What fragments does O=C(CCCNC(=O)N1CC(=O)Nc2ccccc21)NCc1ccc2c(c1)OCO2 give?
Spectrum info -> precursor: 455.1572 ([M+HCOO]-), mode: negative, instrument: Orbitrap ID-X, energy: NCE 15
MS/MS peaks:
261.0860 : 0.81; 147.0551 : 1.00; 84.0446 : 0.60
